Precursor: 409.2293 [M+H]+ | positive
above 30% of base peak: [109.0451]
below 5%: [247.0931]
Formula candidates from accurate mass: C27H33ClO (+0.1 ppm), C22H30F2N2O3 (-1.0 ppm), C25H29FN2O2 (+1.8 ppm); 34 CHNOPSFCl formulas within 5 ppm
Assigned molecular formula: C25H29FN2O2
Known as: N-({2-[(4-fluorobenzyl)oxy]naphthalen-1-yl}methyl)-3-(morpholin-4-yl)propan-1-amine
In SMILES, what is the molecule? Fc1ccc(COc2ccc3ccccc3c2CNCCCN2CCOCC2)cc1
Which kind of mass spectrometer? Orbitrap ID-X
Which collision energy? NCE 60%
